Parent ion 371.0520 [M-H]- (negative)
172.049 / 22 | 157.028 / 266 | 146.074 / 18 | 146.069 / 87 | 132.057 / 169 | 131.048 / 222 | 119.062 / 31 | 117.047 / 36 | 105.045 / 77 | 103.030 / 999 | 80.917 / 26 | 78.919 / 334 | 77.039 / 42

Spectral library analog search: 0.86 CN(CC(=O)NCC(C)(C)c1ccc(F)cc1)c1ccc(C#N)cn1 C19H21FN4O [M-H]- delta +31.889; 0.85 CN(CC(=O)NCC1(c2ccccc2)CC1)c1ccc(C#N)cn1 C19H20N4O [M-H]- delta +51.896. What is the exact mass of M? 372.0586. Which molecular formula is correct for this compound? C17H17BrN4O. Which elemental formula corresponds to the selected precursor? C17H16BrN4O-. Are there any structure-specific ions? 78.919 = bromide. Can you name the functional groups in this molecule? amide; nitrile; benzene ring; pyridine; aryl bromide. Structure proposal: c1cc(N(C)CC(=O)NC(C)c2cccc(Br)c2)ncc1C#N. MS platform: Bruker timsTOF Pro 2. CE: 40 eV. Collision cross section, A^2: 182.1.
